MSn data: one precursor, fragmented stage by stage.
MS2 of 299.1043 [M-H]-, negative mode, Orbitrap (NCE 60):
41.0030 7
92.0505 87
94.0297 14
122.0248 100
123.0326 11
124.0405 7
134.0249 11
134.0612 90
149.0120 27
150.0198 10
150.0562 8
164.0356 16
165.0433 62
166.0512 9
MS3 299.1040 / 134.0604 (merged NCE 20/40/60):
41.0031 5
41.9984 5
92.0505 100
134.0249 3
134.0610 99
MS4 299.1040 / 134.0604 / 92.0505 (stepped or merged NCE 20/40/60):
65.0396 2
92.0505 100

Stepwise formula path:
C16H15N2O4-, minus C8H7NO3 gives C8H8NO-, minus C2H2O gives C6H6N-
1. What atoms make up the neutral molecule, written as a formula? C16H16N2O4
2. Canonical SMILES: c1cc(NC(C)=O)ccc1Oc1ccc(NC(C)=O)cc1O
